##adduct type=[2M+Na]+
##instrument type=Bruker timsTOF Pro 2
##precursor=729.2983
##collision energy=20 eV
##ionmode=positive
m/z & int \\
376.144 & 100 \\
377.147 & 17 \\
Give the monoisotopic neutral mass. 353.1540. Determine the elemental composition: C20H20FN3O2. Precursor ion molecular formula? C40H40F2N6NaO4+.
